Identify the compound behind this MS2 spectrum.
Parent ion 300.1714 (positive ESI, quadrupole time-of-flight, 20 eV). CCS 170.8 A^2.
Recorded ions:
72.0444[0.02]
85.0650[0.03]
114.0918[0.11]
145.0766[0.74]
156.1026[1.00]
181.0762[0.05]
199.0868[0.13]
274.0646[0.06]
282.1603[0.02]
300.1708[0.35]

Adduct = [M+H]+
Neutral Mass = 299.1634
Precursor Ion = C17H22N3O2+
Fragments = 199.0868 C12H11N2O+, 181.0762 C12H9N2+, 156.1026 C8H14NO2+, 145.0766 C9H9N2+, 114.0918 C6H12NO+
Formula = C17H21N3O2
Smiles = C(CNC(=O)C(C)(C)C)C(=O)Nc1cccc2cccnc12
